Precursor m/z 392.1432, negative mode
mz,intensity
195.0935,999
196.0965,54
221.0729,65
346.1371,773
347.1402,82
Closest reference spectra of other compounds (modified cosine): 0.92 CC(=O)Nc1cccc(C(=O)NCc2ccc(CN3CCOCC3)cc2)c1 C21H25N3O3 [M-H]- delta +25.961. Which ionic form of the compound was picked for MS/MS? [M+HCOO]-. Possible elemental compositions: C18H19F2N3O2 (+1.3 ppm), C10H23F2N5O4S (+3.2 ppm), C11H24F3N5S2 (+7.1 ppm), C11H24F2N3O5P (+8.2 ppm), C16H27ClNO3P (+9.5 ppm); 62 CHNOPSFCl formulas within 10 ppm. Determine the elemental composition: C18H19F2N3O2. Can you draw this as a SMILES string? Cc1cc(CNC(=O)CNC(=O)NCc2ccc(F)cc2)ccc1F. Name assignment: N-[(4-fluoro-3-methylphenyl)methyl]-2-({[(4-fluorophenyl)methyl]carbamoyl}amino)acetamide. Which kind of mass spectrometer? Bruker timsTOF Pro 2. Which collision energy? 20 eV. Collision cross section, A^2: 189.7.
